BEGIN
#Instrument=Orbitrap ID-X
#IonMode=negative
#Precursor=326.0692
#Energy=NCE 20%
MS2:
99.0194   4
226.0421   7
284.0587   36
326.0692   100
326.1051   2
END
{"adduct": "[M-H]-", "neutral_mass": "327.0775", "candidate_formulas": "C18H9N5O2 (+2.6 ppm), C17H14ClN3O2 (-3.0 ppm), C11H19Cl2N3O4 (+3.7 ppm), C12H16F3NO4S (+3.9 ppm), C18H17NOS2 (+4.0 ppm); 36 CHNOPSFCl formulas within 5 ppm", "formula": "C17H14ClN3O2", "groups": "amide; benzene ring; indole; aryl chloride", "smiles": "CC(=O)NNC(=O)c1[nH]c2ccc(Cl)cc2c1-c1ccccc1"}
